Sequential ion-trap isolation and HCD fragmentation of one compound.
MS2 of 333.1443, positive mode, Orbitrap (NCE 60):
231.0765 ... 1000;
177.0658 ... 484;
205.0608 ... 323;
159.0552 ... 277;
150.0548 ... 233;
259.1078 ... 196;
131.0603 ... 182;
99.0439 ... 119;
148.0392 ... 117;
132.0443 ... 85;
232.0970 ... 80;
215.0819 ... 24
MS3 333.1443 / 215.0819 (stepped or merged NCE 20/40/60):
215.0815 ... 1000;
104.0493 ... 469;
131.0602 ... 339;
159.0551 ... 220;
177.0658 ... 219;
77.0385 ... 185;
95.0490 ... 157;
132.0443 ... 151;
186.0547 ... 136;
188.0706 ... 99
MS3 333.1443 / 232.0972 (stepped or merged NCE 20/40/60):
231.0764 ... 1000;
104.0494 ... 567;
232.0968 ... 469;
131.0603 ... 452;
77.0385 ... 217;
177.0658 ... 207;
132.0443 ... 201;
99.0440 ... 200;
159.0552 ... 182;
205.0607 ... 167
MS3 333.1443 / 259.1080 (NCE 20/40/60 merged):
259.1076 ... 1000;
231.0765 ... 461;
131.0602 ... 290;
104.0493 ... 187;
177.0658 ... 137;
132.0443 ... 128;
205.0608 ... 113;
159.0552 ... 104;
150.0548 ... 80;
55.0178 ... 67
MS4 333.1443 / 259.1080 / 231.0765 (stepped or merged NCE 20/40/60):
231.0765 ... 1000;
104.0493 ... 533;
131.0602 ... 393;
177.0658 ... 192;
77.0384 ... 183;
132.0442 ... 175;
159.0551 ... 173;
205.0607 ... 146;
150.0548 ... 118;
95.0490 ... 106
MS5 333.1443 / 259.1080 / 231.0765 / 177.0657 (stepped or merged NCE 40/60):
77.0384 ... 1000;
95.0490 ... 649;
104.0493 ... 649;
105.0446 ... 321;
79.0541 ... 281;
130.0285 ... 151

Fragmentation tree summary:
C17H21N2O5+, minus C5H10O3 gives C12H11N2O2+
C17H21N2O5+, minus C4H7NO2 gives C13H14NO3+
C17H21N2O5+, minus C3H6O2 gives C14H15N2O3+, minus C2H4 gives C12H11N2O3+, minus C3H2O gives C9H9N2O2+
{"adduct": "[M+H]+", "formula": "C17H20N2O5", "smiles": "CCOC(=O)C(CC)c1cc2n(c(=O)c1C#N)CCC21OCCO1"}
